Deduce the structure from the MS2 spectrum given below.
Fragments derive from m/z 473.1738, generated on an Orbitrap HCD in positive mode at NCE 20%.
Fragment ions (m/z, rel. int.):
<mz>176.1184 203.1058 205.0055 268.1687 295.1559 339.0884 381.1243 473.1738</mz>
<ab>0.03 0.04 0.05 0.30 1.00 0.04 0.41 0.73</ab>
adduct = [M+H]+
formula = C27H25ClN4O2
smiles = O=C(c1ccc(-c2ccc(Cl)cc2)o1)N(Cc1ccccn1)c1ccc(N2CCNCC2)cc1
name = MK2-IN-1
